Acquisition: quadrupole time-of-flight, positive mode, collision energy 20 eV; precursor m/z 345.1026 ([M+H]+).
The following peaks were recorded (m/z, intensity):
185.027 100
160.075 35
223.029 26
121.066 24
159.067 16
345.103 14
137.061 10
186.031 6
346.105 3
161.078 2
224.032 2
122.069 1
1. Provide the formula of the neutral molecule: C16H16N4O3S
2. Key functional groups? methoxy, sulfonamide, benzene ring, pyridine, pyrazole
3. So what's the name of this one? 4-methoxy-2-methyl-N-[2-(1H-pyrazol-1-yl)pyridin-3-yl]benzene-1-sulfonamide
4. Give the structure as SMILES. COc1ccc(S(=O)(=O)Nc2cccnc2-n2cccn2)c(C)c1
